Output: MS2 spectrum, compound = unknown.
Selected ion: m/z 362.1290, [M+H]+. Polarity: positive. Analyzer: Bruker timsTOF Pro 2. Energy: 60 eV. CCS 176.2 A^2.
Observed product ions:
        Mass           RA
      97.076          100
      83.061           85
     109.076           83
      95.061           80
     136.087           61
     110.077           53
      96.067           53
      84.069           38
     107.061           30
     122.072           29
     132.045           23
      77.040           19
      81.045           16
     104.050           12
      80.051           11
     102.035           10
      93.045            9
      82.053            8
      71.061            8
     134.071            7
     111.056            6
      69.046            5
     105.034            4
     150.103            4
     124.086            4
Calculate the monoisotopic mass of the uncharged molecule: 361.1209. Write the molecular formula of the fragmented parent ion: C16H20N5O3S+. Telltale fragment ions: 77.040 = phenyl. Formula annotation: C16H19N5O3S. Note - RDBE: 10. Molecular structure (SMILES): Cn1ccnc1C1CNCCN1S(=O)(=O)Cc1noc2ccccc12.
